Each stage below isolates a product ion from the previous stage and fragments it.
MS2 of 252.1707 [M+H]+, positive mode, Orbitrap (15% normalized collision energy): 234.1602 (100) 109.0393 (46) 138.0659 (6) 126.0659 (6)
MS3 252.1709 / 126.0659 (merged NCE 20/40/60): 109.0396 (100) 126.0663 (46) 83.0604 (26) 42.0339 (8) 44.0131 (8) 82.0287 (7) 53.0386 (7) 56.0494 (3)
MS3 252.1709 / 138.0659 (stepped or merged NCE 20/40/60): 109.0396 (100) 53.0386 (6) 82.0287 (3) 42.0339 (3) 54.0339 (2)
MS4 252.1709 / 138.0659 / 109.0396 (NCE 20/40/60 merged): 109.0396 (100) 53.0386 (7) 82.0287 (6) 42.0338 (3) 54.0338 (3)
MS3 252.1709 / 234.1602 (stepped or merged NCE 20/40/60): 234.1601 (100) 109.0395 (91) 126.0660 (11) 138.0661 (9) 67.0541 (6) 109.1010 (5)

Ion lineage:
C13H22N3O2+, minus C8H14O gives C5H8N3O+
C13H22N3O2+, minus C7H14O gives C6H8N3O+, minus CH3N gives C5H5N2O+
C13H22N3O2+, minus H2O gives C13H20N3O+
Question: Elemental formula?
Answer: C13H21N3O2
Question: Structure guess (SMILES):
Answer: Cn1cc(C(=O)NCC2(O)CCCCCC2)cn1
